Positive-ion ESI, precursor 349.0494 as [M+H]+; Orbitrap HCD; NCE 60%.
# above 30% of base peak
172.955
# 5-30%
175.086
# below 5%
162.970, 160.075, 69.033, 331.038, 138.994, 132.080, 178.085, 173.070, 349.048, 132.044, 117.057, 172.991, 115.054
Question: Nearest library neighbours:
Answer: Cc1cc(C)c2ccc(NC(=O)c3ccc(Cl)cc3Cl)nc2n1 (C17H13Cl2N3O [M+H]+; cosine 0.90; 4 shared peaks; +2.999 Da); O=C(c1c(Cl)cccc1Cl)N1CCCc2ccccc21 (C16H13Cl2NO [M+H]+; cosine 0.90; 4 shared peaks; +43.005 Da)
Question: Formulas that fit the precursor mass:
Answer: C15H18ClFO2S2 (+0.1 ppm), C17H14Cl2N2O2 (-3.2 ppm), C12H11ClF2N4O4 (-4.5 ppm); 66 CHNOPSFCl formulas within 5 ppm
Question: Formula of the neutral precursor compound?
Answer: C17H14Cl2N2O2
Question: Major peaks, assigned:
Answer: 175.086 C10H11N2O+, 172.955 C7H3Cl2O+, 160.075 C10H10NO+
Question: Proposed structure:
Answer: O=C(Nc1ccc(N2CCCC2=O)cc1)c1ccc(Cl)c(Cl)c1
